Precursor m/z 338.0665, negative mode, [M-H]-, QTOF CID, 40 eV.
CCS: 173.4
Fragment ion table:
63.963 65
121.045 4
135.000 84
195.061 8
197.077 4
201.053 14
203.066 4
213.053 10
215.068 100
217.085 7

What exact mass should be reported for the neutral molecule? 339.0741
Major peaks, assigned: 201.053 C13H7F2-; 135.000 C3H5NO3S-; 63.963 O2S-
State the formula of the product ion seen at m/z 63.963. O2S-
Neutral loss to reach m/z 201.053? C3H7NO3S
Candidate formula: C16H15F2NO3S
Degrees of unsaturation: 9
Substructure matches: amide; benzene ring; aryl fluoride
Tentative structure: CNC(=O)CS(=O)(=O)C(c1ccc(F)cc1)c1ccc(F)cc1
